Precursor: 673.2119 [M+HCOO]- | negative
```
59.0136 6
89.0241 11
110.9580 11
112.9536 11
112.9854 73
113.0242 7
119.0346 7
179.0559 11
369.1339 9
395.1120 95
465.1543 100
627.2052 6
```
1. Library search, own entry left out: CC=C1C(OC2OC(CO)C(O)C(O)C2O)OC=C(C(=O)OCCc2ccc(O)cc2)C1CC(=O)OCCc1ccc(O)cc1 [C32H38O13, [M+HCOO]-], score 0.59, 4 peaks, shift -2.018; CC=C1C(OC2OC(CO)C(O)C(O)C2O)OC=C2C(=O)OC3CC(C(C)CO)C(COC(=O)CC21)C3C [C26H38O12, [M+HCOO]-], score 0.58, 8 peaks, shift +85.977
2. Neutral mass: 628.2156
3. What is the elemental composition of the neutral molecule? C32H36O13
4. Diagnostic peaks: 113.0242 = hexuronic-acid or hexose ring fragment; 59.0136 = acetate or sugar cross-ring ion
5. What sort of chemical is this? Macrolides and analogues
6. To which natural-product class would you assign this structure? Terpenoids; Monoterpenoids
7. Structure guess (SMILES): CC=C1C(OC2OC(CO)C(O)C(O)C2O)OC=C2C(=O)OCCc3ccc(O)c(c3)Oc3ccc(cc3)CCOC(=O)CC21
8. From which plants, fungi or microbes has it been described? Fraxinus uhdei
9. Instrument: Orbitrap ID-X
10. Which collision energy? 20% (normalized)
